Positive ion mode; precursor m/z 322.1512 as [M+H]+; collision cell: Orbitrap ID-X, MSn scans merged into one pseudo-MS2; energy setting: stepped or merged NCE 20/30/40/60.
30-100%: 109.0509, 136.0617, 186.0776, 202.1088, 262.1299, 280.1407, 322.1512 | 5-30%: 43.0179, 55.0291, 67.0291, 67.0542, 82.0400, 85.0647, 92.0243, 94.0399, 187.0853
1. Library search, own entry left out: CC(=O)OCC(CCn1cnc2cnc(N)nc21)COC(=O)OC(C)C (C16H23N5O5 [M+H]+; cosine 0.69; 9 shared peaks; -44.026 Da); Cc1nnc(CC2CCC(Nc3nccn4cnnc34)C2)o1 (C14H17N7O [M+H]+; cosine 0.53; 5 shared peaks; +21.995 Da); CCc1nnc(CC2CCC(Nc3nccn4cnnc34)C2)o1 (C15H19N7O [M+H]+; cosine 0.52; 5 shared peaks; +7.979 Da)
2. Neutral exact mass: 321.1437
3. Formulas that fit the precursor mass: C14H19N5O4 (+0.7 ppm), C14H25ClFN3S (-0.8 ppm), C13H23NO8 (+4.8 ppm); 17 CHNOPSFCl formulas within 5 ppm
4. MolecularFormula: C14H19N5O4
5. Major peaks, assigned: 280.1407 C12H18N5O3+, 262.1299 C12H16N5O2+, 202.1088 C10H12N5+, 187.0853 C9H9N5+, 186.0776 C9H8N5+, 136.0617 C5H6N5+, 67.0542 C5H7+, 43.0179 C2H3O+
6. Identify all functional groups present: ester, imidazole, pyrimidine
7. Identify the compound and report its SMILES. CC(=O)OCC(CCn1cnc2cnc(N)nc21)COC(C)=O
8. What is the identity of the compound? famciclovir
